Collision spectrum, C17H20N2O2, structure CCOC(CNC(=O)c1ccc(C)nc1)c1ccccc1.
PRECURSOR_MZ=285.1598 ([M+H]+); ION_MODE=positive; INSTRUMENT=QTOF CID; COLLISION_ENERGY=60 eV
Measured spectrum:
mz,intensity,formula
152.0630,3,
122.0606,2,C7H8NO+
119.0602,2,C7H7N2+
118.0659,4,C8H8N+
103.0548,3,C8H7+
93.0576,100,C6H7N+
92.0498,31,C6H6N+
91.0544,3,C7H7+
78.0343,5,C5H4N+
